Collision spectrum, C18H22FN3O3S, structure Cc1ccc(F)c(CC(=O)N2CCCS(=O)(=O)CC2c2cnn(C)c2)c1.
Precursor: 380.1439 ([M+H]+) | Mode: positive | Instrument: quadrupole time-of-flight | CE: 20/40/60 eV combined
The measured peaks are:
big peaks, > 30 %: 123.061 / 213.070 / 230.097 / 380.145. mid-size peaks, 5–30 %: 107.061 / 109.077 / 122.029 / 148.044 / 171.023 / 175.055. small peaks, ≤ 5 %: 77.040 / 103.055 / 208.114.
CCS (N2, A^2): 188.2
